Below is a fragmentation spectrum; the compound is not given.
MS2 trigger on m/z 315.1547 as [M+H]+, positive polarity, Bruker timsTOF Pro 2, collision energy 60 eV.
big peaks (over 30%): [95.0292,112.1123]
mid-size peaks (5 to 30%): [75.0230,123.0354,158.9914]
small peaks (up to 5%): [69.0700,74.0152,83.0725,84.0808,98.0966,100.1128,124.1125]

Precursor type [M+H]+; M(neutral) = 315.1547 - 1.0073 = 314.1474 Da.
For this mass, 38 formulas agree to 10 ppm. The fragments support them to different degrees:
C13H17F3N6 +2.4 ppm, 93%
C15H23FN2O2S +3.2 ppm, 100%
C18H22N2OS +6.8 ppm, 97%
C12H19FN6O3 -9.1 ppm, 93%
The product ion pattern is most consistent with C15H23FN2O2S (mass error +3.2 ppm, RDBE 5).
Given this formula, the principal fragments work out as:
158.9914 C6H4FO2S+, loss of C9H20N2
124.1125 C8H14N+, loss of C7H10FNO2S
112.1123 C7H14N+, loss of C8H10FNO2S
98.0966 C6H12N+, loss of C9H12FNO2S
95.0292 C6H4F+, loss of C9H20N2O2S
75.0230 C6H3+, loss of C9H21FN2O2S
74.0152 C6H2+, loss of C9H22FN2O2S
Proposed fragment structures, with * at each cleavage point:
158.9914 *S(=O)(=O)c1ccc(F)cc1
124.1125 *CCN1CCCC(C)C1
112.1123 *CN1CCCC(C)C1
98.0966 *N1CCCC(C)C1
The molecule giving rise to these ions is CC1CCCN(CCCNS(=O)(=O)c2ccc(F)cc2)C1 (C15H23FN2O2S).
